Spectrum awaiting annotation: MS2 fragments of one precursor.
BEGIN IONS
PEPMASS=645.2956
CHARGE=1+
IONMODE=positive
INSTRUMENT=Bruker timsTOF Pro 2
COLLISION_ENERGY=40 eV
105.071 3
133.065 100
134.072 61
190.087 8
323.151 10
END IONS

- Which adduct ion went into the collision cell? [2M+H]+
- Which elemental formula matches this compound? C18H18N4O2
- Give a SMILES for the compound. Cc1cccc(C)c1C(=O)NCC(=O)Nc1ccc2c[nH]nc2c1
